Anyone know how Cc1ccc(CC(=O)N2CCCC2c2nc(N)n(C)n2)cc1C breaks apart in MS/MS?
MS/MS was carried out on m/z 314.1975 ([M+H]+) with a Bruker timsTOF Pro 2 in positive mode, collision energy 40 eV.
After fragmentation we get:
151.0984 [100.0][C7H11N4+] 119.0860 [40.2][C9H11+] 99.0668 [32.1][C3H7N4+] 168.1253 [19.0][C7H14N5+] 95.0609 [7.6] 139.0984 [5.7][C6H11N4+] 111.0669 [3.2][C4H7N4+] 91.0545 [2.9][C7H7+]
CCS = 180.6
